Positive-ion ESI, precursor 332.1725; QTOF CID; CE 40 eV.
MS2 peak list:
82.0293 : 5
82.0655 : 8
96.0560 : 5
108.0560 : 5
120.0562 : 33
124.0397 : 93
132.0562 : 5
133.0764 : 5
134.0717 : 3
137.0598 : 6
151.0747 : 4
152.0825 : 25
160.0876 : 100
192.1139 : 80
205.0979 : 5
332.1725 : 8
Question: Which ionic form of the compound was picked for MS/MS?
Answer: [M+H]+
Question: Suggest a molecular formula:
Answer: C16H21N5O3
Question: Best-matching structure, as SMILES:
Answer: COC1CC(CNC(=O)c2nc(C)oc2C)N(c2ccncn2)C1
